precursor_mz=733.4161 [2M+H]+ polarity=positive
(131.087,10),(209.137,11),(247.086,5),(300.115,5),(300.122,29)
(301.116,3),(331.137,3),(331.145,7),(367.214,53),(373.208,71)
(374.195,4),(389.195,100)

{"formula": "C21H26N4O2", "name": "N-{3-[1-(1-methyl-2,3-dihydro-1H-indene-1-carbonyl)piperidin-3-yl]-1H-pyrazol-4-yl}acetamide", "smiles": "CC(=O)Nc1c[nH]nc1C1CCCN(C(=O)C2(C)CCc3ccccc32)C1", "instrument": "Bruker timsTOF Pro 2", "collision_energy": "stepped 20/40/60 eV", "ccs": "268.4"}
